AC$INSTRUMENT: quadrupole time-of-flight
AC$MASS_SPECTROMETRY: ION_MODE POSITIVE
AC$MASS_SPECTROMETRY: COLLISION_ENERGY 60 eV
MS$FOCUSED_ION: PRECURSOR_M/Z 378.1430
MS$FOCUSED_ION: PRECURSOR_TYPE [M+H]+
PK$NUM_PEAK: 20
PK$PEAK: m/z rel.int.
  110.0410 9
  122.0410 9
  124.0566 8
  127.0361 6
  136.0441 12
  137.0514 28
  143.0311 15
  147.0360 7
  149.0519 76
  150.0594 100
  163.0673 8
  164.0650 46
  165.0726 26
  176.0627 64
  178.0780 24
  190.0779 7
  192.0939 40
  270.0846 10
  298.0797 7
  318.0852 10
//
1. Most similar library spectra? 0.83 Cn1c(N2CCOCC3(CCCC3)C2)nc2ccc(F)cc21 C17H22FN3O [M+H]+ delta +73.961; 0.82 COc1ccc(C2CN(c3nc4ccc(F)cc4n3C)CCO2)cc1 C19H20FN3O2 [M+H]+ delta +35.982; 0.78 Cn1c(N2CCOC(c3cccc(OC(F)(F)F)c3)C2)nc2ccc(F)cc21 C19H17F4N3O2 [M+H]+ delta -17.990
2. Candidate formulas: C12H18F3N9S (-0.2 ppm), C19H18F3N3O2 (+1.6 ppm), C17H29ClNO2PS (+3.2 ppm); 105 CHNOPSFCl formulas within 10 ppm
3. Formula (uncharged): C19H18F3N3O2
4. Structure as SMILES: COc1cc(F)cc(F)c1C1CN(c2nc3ccc(F)cc3n2C)CCO1
